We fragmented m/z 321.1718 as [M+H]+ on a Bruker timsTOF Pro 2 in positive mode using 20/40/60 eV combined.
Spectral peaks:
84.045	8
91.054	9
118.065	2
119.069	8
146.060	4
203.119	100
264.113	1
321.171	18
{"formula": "C19H20N4O", "smiles": "O=C(NCc1ccc(Cn2cnc3ccccc32)cc1)N1CCC1"}
